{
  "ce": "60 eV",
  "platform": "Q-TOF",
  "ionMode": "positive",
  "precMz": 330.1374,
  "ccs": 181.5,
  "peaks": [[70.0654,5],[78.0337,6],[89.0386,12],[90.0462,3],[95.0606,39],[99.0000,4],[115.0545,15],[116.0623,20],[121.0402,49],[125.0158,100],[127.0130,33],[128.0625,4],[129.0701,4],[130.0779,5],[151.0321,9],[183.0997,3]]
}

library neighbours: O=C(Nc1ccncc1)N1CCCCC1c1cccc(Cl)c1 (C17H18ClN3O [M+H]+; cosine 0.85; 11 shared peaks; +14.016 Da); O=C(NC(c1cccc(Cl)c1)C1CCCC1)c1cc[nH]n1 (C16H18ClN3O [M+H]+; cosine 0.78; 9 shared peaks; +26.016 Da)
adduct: [M+H]+
formula: C18H20ClN3O
diagnostic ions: 125.0158 = chlorobenzyl
groups: urea, benzene ring, pyridine, aryl chloride
smiles: O=C(Nc1ccncc1)N1CCCCCC1c1ccc(Cl)cc1
